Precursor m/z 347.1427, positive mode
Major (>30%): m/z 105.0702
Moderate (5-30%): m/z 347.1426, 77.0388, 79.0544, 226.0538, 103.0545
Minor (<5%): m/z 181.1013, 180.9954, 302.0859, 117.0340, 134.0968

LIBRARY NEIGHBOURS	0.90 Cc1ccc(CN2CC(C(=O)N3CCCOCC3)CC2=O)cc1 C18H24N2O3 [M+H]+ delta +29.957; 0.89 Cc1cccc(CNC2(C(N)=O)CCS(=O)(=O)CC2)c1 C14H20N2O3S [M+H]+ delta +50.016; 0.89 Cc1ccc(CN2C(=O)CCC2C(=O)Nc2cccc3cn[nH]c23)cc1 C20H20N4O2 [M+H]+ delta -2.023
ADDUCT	[M+H]+
FORMULA	C18H22N2O3S
DIAGNOSTIC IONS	77.0388 = phenyl
GROUPS	amide, sulfonamide, benzene ring
SMILES	O=S(=O)(NCC)c1ccc(CC(=O)NCc2cccc(C)c2)cc1
INSTRUMENT	Bruker timsTOF Pro 2
COLLISION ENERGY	20/40/60 eV combined
CCS	191.1
